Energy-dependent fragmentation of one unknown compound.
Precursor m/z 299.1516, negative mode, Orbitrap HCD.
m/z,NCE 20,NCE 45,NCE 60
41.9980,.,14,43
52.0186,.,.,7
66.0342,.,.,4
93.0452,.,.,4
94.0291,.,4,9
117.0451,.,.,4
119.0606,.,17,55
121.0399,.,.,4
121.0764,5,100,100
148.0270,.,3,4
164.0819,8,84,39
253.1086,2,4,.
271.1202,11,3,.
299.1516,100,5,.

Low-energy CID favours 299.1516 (C16H19N4O2-), whereas high-energy CID favours 121.0764 (C7H9N2-).
PRECURSOR_TYPE:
[M-H]-
What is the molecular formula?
C16H20N4O2
Structure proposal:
CCOc1ncccc1CNC(=O)c1n[nH]c2c1CCCC2
Compound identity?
N-[(2-ETHOXYPYRIDIN-3-YL)METHYL]-4,5,6,7-TETRAHYDRO-1H-INDAZOLE-3-CARBOXAMIDE
